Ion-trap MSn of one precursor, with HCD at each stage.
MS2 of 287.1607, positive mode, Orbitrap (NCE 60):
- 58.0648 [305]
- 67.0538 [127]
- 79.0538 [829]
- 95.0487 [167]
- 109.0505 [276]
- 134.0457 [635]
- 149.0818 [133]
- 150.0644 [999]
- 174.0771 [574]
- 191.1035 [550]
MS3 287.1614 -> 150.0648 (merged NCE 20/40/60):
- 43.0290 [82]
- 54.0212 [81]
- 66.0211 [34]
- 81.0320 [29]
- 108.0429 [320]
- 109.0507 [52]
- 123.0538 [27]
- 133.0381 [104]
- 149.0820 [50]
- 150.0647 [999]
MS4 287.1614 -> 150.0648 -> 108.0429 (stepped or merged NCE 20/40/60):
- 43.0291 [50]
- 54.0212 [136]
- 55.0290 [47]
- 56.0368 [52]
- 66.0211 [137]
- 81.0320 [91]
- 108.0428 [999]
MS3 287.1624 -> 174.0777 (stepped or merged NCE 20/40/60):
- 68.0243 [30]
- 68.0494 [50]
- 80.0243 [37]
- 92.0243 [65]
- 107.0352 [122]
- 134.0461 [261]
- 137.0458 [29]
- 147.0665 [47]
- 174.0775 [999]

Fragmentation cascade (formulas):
C14H19N6O+ -(C9H13O)-> C5H6N6+ -(CH2N2)-> C4H4N4+
C14H19N6O+ -(C6H11NO)-> C8H8N5+
1. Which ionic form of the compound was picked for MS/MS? [M+H]+
2. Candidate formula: C14H18N6O
3. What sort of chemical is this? Cyclopentyl nucleosides
4. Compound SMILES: Nc1nc(NC2CC2)c2ncn(C3C=CC(CO)C3)c2n1
5. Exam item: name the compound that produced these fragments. abacavir
